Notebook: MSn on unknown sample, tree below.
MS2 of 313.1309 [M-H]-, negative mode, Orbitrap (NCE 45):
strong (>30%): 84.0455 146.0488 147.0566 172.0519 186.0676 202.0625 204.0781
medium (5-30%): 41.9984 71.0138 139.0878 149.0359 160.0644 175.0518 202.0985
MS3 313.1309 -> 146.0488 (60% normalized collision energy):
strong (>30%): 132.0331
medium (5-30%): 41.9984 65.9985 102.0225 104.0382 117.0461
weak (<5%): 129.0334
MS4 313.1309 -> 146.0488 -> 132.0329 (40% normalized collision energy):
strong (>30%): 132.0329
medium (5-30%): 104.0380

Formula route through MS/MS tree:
C16H17N4O3- -(C8H11N2O2)-> C8H6N2O- -(CH2)-> C7H4N2O-
{"formula": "C16H18N4O3", "smiles": "c1(CN(C)C(=O)c2ccc3[nH]c(=O)n(C)c3c2)conc1CC"}
